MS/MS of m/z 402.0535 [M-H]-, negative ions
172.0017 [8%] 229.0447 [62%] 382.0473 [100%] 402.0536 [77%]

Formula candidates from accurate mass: C13H18Cl2F3N5S (-1.1 ppm), C19H12F3N3O2S (+1.4 ppm), C22H11F2N3OS (+4.2 ppm), C15H16Cl2F5N3 (-8.4 ppm); 224 CHNOPSFCl formulas within 10 ppm. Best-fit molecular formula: C19H12F3N3O2S. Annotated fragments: 382.0473 C19H10F2N3O2S-; 172.0017 C7HF3NO-. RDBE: 14. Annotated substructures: amide, benzene ring, furan, thiophene, pyrimidine, aryl fluoride. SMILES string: Cc1nc(-c2ccco2)nc2sc(C(=O)Nc3ccc(F)c(F)c3F)c(C)c12. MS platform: Bruker timsTOF Pro 2. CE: 20 eV. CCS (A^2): 191.5.
